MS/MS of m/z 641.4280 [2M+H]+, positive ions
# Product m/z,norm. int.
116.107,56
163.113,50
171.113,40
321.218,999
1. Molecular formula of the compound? C18H28N2O3
2. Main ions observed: 321.218 C18H29N2O3+, 163.113 C11H15O+, 116.107 C6H14NO+
3. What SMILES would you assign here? CCCOc1ccc(CNC(=O)NC2CCCOCC2)c(C)c1
4. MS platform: Bruker timsTOF Pro 2
5. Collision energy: 20 eV
6. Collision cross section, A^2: 265.8
